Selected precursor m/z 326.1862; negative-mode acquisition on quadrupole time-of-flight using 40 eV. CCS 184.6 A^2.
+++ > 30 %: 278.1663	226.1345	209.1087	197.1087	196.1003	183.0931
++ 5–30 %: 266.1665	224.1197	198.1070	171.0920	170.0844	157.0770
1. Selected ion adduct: [M-H]-
2. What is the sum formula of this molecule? C19H25N3O2
3. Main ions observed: 226.1345 C14H16N3-, 209.1087 C14H13N2-, 197.1087 C13H13N2-, 196.1003 C13H12N2-, 183.0931 C12H11N2-
4. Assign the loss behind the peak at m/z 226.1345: C5H8O2
5. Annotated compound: (3-{[2-(5-methyl-4-phenyl-1H-imidazol-2-yl)pyrrolidin-1-yl]methyl}oxetan-3-yl)methanol
6. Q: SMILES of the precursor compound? C1(c2nc(-c3ccccc3)c(C)[nH]2)CCCN1CC1(CO)COC1
